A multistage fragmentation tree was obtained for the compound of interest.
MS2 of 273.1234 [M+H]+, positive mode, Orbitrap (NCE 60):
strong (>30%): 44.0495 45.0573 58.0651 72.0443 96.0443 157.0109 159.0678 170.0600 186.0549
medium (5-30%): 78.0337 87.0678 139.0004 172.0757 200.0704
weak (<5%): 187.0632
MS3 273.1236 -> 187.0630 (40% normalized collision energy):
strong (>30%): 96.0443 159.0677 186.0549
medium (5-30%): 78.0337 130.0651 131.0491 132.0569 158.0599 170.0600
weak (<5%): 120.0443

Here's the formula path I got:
C15H17N2O3+ -(C4H8NO)-> C11H9NO2+
Candidate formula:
C15H16N2O3
Please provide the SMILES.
CN(C)C(=O)COc1ccc(Oc2ccccn2)cc1
